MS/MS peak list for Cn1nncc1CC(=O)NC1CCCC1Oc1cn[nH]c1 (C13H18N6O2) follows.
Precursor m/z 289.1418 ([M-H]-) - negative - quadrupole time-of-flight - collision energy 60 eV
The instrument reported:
82.0174|100
122.0372|9 = C5H4N3O-
79.0056|8 = C4HNO-
94.0406|3 = C4H4N3-
92.0511|3 = C6H6N-
81.0328|2 = C5H5O-
Collision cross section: 166.7
